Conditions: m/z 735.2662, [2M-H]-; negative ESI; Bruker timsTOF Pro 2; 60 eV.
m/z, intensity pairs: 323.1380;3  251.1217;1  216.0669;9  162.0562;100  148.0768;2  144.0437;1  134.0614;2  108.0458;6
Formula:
C20H20N2O5
Fragment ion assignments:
216.0669 C12H10NO3-; 162.0562 C9H8NO2-; 108.0458 C6H6NO-
Rings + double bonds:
12
Structure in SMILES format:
CC1Oc2ccccc2N(CCC(=O)NC(C(=O)O)c2ccccc2)C1=O
